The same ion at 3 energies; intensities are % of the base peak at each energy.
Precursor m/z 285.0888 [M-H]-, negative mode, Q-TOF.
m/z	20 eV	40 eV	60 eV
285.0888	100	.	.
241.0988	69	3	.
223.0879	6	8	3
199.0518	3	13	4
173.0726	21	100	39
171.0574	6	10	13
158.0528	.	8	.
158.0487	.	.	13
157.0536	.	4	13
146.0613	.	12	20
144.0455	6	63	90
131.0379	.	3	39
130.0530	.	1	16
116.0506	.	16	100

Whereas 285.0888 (C15H13N2O4-) is the most intense fragment under gentle conditions, 116.0506 (C8H6N-) prevails under harsh ones.
1. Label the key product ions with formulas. 241.0988 C14H13N2O2-, 199.0518 C11H7N2O2-, 173.0726 C10H9N2O-, 171.0574 C10H7N2O-, 157.0536 C10H7NO-, 146.0613 C9H8NO-, 144.0455 C9H6NO-, 130.0530 C5H8NO3-
2. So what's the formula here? C15H14N2O4
3. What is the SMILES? O=C(O)C1CC1C(=O)NCc1cc(=O)[nH]c2ccccc12
